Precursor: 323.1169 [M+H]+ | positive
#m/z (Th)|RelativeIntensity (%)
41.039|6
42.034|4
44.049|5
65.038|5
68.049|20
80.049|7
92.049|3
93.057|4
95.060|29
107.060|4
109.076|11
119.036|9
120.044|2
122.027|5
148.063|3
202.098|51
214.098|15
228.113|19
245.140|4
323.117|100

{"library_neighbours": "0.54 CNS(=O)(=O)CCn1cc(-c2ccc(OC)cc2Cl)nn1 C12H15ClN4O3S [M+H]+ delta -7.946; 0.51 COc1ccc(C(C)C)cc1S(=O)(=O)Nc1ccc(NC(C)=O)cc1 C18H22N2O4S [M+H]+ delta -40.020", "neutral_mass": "322.1100", "candidate_formulas": "C14H18N4O3S (-1.0 ppm), C12H12F2N8O (-1.8 ppm), C14H21ClF2N2S (+4.4 ppm); 29 CHNOPSFCl formulas within 5 ppm", "formula": "C14H18N4O3S", "fragments": "228.113 C13H14N3O+, 214.098 C12H12N3O+, 202.098 C11H12N3O+", "groups": "sulfonamide; benzene ring", "smiles": "CS(=O)(=O)NCCn1nc(C2CC2)n(-c2ccccc2)c1=O", "instrument": "Orbitrap ID-X, MSn scans merged into one pseudo-MS2", "collision_energy": "merged NCE 20/40/45/60"}
